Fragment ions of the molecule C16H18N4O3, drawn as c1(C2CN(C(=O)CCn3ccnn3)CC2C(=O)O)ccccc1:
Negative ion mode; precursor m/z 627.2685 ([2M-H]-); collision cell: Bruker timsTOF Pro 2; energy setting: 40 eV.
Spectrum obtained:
strong (>30%): 244.0978 [C14H14NO3-] 313.1312 [C16H17N4O3-]
medium (5-30%): 139.0625 [C5H7N4O-] 190.0873 [C11H12NO2-] 269.1412 [C15H17N4O-]
weak (<5%): 68.0269 [C2H2N3-] 117.0703 [C9H9-]
CCS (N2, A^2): 248.1
